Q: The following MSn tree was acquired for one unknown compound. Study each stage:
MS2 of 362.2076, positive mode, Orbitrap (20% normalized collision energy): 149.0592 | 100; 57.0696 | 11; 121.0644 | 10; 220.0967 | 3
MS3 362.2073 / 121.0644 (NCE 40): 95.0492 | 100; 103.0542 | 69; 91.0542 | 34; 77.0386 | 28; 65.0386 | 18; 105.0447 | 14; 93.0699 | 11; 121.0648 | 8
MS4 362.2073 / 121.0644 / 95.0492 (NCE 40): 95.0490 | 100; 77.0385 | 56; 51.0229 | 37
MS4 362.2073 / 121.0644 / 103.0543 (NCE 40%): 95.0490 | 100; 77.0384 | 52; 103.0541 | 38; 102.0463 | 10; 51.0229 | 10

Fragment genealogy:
C19H28N3O4+, minus C11H19N3O3 gives C8H9O+, minus C2H2 gives C6H7O+
C19H28N3O4+, minus C11H19N3O3 gives C8H9O+, minus H2O gives C8H7+
adduct: [M+H]+
formula: C19H27N3O4
smiles: CCOc1ccccc1C(=O)N(C)Cc1nc(C(C)OCC(C)C)no1
